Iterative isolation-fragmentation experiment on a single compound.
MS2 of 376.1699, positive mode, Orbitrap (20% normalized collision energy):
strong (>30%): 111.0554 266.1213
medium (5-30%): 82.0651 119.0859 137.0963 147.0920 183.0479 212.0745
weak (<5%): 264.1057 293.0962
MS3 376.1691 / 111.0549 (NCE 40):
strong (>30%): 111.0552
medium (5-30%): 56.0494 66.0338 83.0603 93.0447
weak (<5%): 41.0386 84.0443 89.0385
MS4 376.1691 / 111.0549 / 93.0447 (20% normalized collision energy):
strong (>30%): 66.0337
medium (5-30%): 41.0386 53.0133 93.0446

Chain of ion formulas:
C19H26N3O3S+, minus C14H19NO2S gives C5H7N2O+, minus H2O gives C5H5N2+
1. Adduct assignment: [M+H]+
2. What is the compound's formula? C19H25N3O3S
3. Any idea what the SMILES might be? c1(C)cc(C)c(S(=O)(=O)N2CCC(Oc3ncc(C)cn3)CC2)c(C)c1
